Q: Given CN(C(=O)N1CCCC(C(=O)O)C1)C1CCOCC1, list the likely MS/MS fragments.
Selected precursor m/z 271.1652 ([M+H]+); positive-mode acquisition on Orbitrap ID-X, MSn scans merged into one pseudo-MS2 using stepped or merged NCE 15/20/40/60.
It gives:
[271.1651,1.00] "C13H23N2O4+",[83.0490,0.70] "C5H7O+",[84.0805,0.55] "C5H10N+",[142.0861,0.34] "C7H12NO2+",[116.1069,0.27] "C6H14NO+",[174.0761,0.24],[128.0704,0.21] "C6H10NO2+",[67.0540,0.20] "C5H7+",[56.0493,0.16] "C3H6N+",[55.0542,0.15] "C4H7+",[57.0697,0.12] "C4H9+",[156.0654,0.12] "C7H10NO3+",[112.0756,0.10] "C6H10NO+",[85.0646,0.08] "C5H9O+",[43.0178,0.07] "C2H3O+",[187.1077,0.07] "C8H15N2O3+"
